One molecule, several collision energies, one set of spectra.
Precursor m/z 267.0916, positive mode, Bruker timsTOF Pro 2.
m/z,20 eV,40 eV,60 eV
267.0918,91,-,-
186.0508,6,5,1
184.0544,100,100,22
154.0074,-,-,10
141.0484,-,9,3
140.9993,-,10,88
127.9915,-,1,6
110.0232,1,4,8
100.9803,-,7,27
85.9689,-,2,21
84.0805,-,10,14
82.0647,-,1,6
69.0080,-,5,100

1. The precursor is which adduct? [M+H]+
2. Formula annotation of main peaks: 184.0544 C7H10N3OS+
3. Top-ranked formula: C11H14N4O2S
4. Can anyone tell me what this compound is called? N-(5-butyl-1,3,4-thiadiazol-2-yl)-5-methyl-1,2-oxazole-3-carboxamide
5. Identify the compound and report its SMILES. CCCCc1nnc(NC(=O)c2cc(C)on2)s1
